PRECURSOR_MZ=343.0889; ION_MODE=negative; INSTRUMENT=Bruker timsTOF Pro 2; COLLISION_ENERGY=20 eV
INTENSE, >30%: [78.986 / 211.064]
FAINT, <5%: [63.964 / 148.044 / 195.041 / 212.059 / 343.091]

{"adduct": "[M-H]-", "formula": "C15H21ClN2O3S", "smiles": "c1cc(CCCNC(=O)N2CCC(S(C)(=O)=O)C2)ccc1Cl", "name": "N-[3-(4-chlorophenyl)propyl]-3-methanesulfonylpyrrolidine-1-carboxamide"}
